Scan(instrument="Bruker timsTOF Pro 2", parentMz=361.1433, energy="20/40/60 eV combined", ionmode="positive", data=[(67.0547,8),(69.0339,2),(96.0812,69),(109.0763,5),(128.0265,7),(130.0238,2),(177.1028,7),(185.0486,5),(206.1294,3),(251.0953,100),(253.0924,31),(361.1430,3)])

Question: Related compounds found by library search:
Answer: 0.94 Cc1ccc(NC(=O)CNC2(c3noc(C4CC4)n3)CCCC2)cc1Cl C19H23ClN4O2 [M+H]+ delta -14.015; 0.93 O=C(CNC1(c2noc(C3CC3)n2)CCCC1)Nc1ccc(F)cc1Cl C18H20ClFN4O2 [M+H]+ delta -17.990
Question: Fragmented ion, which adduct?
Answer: [M+H]+
Question: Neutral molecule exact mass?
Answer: 360.1353
Question: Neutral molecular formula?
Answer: C18H21ClN4O2
Question: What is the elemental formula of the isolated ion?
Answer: C18H22ClN4O2+
Question: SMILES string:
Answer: O=C(CNC1(c2noc(C3CC3)n2)CCCC1)Nc1ccc(Cl)cc1
